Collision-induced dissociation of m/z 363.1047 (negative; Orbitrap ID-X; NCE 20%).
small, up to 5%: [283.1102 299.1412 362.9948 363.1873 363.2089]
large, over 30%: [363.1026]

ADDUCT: [M-H]-
FORMULA: C15H17FN6O2S
CLASS: Organoheterocyclic compounds > Pyridines and derivatives > Bipyridines and oligopyridines
SMILES: CC(C)(C)NS(=O)(=O)c1cncc(-c2cc(F)c3nc(N)nn3c2)c1
